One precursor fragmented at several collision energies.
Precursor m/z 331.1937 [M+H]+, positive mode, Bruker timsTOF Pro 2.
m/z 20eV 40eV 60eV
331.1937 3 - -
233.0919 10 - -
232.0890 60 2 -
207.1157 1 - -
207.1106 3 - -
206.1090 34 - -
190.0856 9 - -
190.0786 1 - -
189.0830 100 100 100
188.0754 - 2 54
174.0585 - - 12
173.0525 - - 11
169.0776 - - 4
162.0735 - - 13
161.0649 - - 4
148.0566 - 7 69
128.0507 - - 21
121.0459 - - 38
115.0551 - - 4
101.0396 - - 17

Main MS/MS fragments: 232.0890 C12H11FN3O+; 206.1090 C11H13FN3+; 189.0830 C11H10FN2+; 188.0754 C11H9FN2+; 174.0585 C10H7FN2+; 173.0525 C10H6FN2+. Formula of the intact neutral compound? C18H23FN4O. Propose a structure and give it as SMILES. N(C(=O)NC1CCCCC1)C(c1cccc(F)c1)c1nccn1C.
